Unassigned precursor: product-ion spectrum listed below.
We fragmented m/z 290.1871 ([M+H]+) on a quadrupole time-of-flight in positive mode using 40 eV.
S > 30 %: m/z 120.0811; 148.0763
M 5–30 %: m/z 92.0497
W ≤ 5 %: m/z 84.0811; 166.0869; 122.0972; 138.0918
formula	C16H23N3O2
smiles	CNC(=O)C1CCCCN1C(=O)CCCc1ccccn1
